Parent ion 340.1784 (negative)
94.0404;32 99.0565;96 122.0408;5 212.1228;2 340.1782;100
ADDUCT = [M-H]-
CANDIDATE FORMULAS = C18H23N5O2 (+1.5 ppm), C14H28FNO7 (+2.0 ppm), C13H23F4N5O (+5.3 ppm); 33 CHNOPSFCl formulas within 10 ppm
FORMULA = C18H23N5O2
PRECURSOR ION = C18H22N5O2-
FRAGMENTS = 99.0565 C4H7N2O-, 94.0404 C4H4N3-
SMILES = O=C1CN(C(=O)NCc2nccn2CCCc2ccccc2)CCN1
INSTRUMENT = Bruker timsTOF Pro 2
COLLISION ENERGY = 20/40/60 eV combined
CCS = 183.8
